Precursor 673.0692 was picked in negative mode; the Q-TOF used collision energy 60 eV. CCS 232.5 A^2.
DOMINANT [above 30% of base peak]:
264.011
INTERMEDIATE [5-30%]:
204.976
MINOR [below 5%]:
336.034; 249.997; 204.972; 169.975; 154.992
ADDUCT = [2M-H]-
FORMULA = C12H16ClNO6S
RDBE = 5
GROUPS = carboxylic acid; methoxy; sulfonamide; benzene ring; aryl chloride
SMILES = COc1cc(OC)c(S(=O)(=O)N(C)CCC(=O)O)cc1Cl
NAME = 3-(N-methyl-5-chloro-2,4-dimethoxybenzenesulfonamido)propanoic acid
